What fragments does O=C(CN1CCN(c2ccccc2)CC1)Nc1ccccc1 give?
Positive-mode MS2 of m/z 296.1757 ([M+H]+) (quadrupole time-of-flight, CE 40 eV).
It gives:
[[175.1236,395], [160.1003,369], [147.0927,28], [132.0814,1000], [120.0812,72], [104.0498,318], [77.0387,52], [70.0654,408]]
